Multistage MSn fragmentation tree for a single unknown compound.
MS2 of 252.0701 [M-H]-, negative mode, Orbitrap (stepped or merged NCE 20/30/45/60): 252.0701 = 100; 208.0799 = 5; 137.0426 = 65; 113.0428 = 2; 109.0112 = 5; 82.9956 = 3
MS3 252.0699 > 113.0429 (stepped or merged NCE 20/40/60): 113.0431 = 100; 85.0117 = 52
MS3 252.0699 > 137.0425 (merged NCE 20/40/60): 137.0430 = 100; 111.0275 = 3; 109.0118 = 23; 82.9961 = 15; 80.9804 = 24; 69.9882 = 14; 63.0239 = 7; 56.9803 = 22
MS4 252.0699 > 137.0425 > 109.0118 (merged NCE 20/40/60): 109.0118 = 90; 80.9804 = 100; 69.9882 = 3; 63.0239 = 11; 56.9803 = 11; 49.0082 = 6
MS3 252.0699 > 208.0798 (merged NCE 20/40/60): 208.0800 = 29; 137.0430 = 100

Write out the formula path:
C12H14NO3S- -(C4H5NO3)-> C8H9S- -(C2H4)-> C6H5S-
C12H14NO3S- -(CO2)-> C11H14NOS-
- Which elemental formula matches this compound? C12H15NO3S
- Give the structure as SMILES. C(C)(NC(=O)c1csc2c1CCCC2)C(=O)O
